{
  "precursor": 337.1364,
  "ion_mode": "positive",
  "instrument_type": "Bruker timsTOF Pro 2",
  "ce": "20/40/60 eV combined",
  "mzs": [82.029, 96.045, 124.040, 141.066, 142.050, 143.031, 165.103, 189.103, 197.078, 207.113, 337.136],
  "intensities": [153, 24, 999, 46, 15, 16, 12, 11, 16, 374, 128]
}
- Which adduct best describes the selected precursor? [M+H]+
- Identify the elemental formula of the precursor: C17H19F2N2O3+
- Annotate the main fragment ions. 207.113 C11H15N2O2+; 124.040 C6H6NO2+; 82.029 C4H4NO+
- Which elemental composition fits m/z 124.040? C6H6NO2+
- What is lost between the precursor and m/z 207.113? C6H4F2O
- Composition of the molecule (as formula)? C17H18F2N2O3
- Calculate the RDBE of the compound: 9
- Groups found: amide; benzene ring; aryl fluoride
- Structure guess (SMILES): Cc1nc(C(=O)NC2CCCC2Oc2cc(F)cc(F)c2)c(C)o1
- What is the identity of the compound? N-[(1S,2R)-2-(3,5-difluorophenoxy)cyclopentyl]-2,5-dimethyl-1,3-oxazole-4-carboxamide
